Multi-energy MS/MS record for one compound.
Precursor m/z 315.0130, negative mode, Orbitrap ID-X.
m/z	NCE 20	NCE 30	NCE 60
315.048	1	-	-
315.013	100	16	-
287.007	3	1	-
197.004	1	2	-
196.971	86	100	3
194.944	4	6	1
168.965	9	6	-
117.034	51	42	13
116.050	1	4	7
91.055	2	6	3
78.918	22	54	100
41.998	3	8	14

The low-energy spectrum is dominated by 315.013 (C15H12BrN2O-), the high-energy spectrum by 78.918 (Br-).
{"adduct": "[M-H]-", "fragments": "196.971 C7H6BrN2-; 117.034 C8H5O-; 78.918 Br-; 41.998 CNO-", "formula": "C15H13BrN2O", "smiles": "O=C(Cc1ccccc1)NN=Cc1ccc(Br)cc1"}
